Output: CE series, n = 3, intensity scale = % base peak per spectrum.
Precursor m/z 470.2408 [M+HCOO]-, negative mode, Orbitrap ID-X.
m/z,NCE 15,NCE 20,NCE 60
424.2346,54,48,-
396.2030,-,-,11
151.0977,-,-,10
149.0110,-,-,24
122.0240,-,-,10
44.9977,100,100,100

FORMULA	C23H31N5O3
SMILES	CCCNc1cc(N2CCC(CCC(=O)Nc3ccc4c(c3)OCCO4)CC2)ncn1
